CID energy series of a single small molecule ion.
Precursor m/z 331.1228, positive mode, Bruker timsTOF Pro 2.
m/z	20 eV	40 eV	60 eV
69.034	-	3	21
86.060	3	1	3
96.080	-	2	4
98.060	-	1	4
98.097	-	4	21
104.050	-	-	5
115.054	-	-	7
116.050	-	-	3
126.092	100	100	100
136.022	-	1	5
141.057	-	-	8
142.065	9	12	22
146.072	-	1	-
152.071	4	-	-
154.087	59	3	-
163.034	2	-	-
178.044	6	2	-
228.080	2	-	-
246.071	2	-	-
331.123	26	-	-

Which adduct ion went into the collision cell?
[M+H]+
Best-fit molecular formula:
C16H18N4O2S
Inferred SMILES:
CCC(C(=O)Nc1nc(-c2ccccc2)ns1)N1CCCC1=O
